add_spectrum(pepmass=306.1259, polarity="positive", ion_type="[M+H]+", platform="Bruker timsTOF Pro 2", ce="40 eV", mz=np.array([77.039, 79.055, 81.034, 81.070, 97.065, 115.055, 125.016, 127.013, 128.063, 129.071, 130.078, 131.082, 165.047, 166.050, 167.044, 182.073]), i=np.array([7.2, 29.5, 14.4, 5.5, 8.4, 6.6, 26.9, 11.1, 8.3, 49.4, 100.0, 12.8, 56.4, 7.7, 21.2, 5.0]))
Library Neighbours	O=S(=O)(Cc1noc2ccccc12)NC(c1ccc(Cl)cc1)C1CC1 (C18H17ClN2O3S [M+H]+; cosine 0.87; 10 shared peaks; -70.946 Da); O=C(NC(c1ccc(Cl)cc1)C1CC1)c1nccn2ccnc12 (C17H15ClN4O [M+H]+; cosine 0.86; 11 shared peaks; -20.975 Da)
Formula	C17H20ClNO2
Fragments	165.047 C10H10Cl+, 130.078 C10H10+, 129.071 C10H9+, 128.063 C10H8+, 125.016 C7H6Cl+, 97.065 C6H9O+, 81.034 C5H5O+, 79.055 C6H7+
Diagnostic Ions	125.016 = chlorobenzyl; 77.039 = phenyl
Smiles	C12CCC(CC1C(=O)NC(c1ccc(Cl)cc1)C1CC1)O2
